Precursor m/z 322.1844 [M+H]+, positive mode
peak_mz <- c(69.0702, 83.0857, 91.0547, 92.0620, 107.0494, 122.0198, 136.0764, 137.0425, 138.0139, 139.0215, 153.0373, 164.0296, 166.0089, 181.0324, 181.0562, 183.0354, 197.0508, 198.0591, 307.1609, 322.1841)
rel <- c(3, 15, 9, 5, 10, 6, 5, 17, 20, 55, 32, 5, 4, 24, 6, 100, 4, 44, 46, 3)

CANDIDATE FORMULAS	C18H27NO2S (+2.7 ppm), C9H24N9O2P (-6.0 ppm), C15H25F2NO4 (+6.1 ppm), C18H24FNO3 (+9.7 ppm); 18 CHNOPSFCl formulas within 10 ppm
FORMULA	C18H27NO2S
PRECURSOR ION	C18H28NO2S+
SMILES	CS(=O)c1ccc(CC(=O)NCC2(C)CCCCCC2)cc1
INSTRUMENT	Bruker timsTOF Pro 2
COLLISION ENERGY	40 eV
CCS	190.6
